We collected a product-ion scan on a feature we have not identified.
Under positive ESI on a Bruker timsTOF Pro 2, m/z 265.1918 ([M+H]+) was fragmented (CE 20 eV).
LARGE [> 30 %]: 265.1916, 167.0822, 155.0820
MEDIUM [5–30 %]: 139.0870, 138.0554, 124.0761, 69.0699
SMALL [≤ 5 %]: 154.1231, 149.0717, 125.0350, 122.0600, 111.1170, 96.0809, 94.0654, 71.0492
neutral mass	264.1838
precursor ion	C15H25N2O2+
fragments	167.0822 C8H11N2O2+, 155.0820 C7H11N2O2+, 154.1231 C9H16NO+, 139.0870 C7H11N2O+, 138.0554 C7H8NO2+, 124.0761 C7H10NO+, 69.0699 C5H9+
formula	C15H24N2O2
rdbe	5
groups	amide
smiles	CCC1CCCCCN1C(=O)c1cc(C(C)C)on1
